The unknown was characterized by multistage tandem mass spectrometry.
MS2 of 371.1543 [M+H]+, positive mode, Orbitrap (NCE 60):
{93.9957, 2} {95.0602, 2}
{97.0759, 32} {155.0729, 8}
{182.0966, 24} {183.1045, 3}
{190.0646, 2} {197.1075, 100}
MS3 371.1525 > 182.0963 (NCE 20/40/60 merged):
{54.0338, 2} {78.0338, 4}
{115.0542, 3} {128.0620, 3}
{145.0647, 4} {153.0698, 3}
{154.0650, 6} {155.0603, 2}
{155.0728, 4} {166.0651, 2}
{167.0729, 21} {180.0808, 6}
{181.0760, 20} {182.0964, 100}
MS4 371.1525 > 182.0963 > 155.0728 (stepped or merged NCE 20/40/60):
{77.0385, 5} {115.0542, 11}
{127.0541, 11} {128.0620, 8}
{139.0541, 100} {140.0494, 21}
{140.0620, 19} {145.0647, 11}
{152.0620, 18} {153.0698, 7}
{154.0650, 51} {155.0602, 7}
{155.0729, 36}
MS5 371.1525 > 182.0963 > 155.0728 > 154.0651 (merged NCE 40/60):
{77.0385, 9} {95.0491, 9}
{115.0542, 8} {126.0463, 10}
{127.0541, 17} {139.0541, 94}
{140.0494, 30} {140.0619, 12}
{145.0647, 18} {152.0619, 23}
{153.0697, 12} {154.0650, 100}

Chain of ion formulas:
C19H23N4O2S+ -(C6H11N3O2S)-> C13H12N+ -(C2H3)-> C11H9N+ -(H)-> C11H8N+
1. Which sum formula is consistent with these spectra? C19H22N4O2S
2. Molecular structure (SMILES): Cc1cnn(C)c1S(=O)(=O)N(C)C(C)c1cccc(-c2ccncc2)c1
